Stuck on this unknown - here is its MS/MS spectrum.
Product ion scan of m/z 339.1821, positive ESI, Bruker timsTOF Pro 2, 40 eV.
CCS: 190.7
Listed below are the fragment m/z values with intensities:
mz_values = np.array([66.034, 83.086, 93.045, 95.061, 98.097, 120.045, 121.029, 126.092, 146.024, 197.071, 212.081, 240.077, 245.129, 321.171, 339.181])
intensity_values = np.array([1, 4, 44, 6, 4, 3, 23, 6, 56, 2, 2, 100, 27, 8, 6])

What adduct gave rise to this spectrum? [M+H]+. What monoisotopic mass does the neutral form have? 338.1743. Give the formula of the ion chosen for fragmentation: C19H23N4O2+. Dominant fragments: 240.077 C13H10N3O2+, 146.024 C8H4NO2+, 93.045 C5H5N2+. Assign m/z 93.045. C5H5N2+. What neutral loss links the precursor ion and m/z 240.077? C6H13N. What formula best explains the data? C19H22N4O2. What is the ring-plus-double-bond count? 11. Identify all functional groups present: amide; benzene ring; pyrimidine. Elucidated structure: Cc1nccc(C(=O)Nc2ccc(C(=O)N3CCCCCC3)cc2)n1. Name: N-[4-(azepane-1-carbonyl)phenyl]-2-methylpyrimidine-4-carboxamide.
